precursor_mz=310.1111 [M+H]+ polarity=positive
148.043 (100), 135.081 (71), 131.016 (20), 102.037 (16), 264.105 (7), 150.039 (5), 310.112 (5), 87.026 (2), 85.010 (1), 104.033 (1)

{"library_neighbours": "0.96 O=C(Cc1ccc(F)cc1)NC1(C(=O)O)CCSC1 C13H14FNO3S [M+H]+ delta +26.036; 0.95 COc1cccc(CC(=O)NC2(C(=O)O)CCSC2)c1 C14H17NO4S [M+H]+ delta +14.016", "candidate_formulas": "C15H19NO4S (+1.1 ppm), C8H16FN7O3S (+6.1 ppm), C11H21ClN3O3P (+9.4 ppm); 43 CHNOPSFCl formulas within 10 ppm", "formula": "C15H19NO4S", "name": "3-[2-(3-methoxy-4-methylphenyl)acetamido]thiolane-3-carboxylic acid", "smiles": "c1cc(CC(=O)NC2(C(=O)O)CCSC2)cc(OC)c1C", "instrument": "Bruker timsTOF Pro 2", "collision_energy": "20 eV", "ccs": "168.9"}
